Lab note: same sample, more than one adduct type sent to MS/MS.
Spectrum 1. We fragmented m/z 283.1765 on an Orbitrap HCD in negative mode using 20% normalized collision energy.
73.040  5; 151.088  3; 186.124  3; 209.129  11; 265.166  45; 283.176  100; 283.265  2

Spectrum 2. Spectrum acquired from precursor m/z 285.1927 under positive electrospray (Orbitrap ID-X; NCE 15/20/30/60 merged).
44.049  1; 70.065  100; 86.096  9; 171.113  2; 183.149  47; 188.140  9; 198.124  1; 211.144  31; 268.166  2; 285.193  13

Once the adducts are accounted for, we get 284.1838 from 283.1765 as [M-H]-, 284.1854 from 285.1927 as [M+H]+.
State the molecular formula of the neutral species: C13H24N4O3. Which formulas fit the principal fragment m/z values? from the [M-H]- precursor, 265.166 C13H21N4O2-; 209.129 C11H17N2O2-; 151.088 C8H11N2O-; 73.040 C2H5N2O-. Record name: Melanostatin. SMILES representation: C(C)(C)CC(NC(=O)C1CCCN1)C(=O)NCC(N)=O.
